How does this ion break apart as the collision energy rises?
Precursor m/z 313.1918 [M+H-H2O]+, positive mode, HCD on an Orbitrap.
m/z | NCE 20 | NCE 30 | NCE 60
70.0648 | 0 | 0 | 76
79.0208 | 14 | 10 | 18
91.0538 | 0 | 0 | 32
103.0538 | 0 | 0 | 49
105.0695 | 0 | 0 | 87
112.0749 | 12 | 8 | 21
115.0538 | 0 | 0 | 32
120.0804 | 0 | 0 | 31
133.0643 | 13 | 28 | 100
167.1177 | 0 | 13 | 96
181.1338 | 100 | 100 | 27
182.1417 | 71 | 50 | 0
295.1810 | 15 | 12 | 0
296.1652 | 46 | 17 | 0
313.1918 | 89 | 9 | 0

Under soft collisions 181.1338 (C10H17N2O+) leads; under hard collisions 133.0643 (C9H9O+) leads.
What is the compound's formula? C19H26N2O3. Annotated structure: CC1(C)C2OCCCC2C1(N)C(=O)NC1c2ccccc2CC1O.
